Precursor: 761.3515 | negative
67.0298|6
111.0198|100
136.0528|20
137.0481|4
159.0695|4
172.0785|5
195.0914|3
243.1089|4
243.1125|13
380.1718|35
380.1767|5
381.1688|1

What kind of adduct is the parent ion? [2M-H]-. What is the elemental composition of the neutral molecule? C20H23N5O3. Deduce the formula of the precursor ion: C40H45N10O6-. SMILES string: COc1cccc(-n2nc(C)c(C3COCCN3C(=O)c3cc[nH]n3)c2C)c1. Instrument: Bruker timsTOF Pro 2. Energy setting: 60 eV. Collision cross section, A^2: 264.2.
